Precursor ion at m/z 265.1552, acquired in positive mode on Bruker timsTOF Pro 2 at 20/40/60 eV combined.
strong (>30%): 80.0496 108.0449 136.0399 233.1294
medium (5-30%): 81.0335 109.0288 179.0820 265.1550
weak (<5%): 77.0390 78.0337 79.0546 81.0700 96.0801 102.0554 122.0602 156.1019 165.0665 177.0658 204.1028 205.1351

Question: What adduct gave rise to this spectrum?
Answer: [M+H]+
Question: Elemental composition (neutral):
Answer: C14H20N2O3
Question: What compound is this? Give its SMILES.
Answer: COC1CCCN(C(=O)c2ocnc2C2CC2)CC1
